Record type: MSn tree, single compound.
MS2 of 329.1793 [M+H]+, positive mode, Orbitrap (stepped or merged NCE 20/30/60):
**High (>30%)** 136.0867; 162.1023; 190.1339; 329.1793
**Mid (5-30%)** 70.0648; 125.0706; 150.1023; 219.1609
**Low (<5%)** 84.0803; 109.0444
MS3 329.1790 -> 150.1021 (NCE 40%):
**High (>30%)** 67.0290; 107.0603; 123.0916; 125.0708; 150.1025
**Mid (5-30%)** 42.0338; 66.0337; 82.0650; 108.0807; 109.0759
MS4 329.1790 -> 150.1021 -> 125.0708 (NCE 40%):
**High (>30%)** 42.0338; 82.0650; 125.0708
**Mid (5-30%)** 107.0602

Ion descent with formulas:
C18H25N4S+ -(C10H13NS)-> C8H12N3+
Formula: C18H24N4S
Smiles: Cc1cc(C)nc(N2CCC(N3CCc4sccc4C3)CC2)n1
